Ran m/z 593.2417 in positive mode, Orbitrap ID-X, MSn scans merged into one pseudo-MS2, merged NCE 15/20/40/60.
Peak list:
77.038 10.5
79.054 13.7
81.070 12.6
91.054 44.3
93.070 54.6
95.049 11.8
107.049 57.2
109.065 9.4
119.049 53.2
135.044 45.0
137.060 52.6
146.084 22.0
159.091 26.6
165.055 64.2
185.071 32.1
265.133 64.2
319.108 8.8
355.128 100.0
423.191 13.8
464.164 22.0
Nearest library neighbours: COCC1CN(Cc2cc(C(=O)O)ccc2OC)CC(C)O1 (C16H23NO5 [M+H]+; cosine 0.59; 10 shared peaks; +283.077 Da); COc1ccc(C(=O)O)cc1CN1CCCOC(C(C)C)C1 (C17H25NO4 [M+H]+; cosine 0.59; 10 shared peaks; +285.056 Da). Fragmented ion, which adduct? [M+NH4]+. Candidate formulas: C26H33F4N3O5S (+0.3 ppm), C17H36F3N5O11S (-0.9 ppm), C31H33N3O6S (-2.0 ppm); 273 CHNOPSFCl formulas within 5 ppm. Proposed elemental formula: C31H33N3O6S. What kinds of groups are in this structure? amide; methoxy; sulfonamide; carbamate; benzene ring; indole. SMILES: c12cc(NC(=O)OC3CCCC3)ccc1n(C)cc2Cc1ccc(C(=O)NS(=O)(=O)c2ccccc2C)cc1OC. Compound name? zafirlukast.
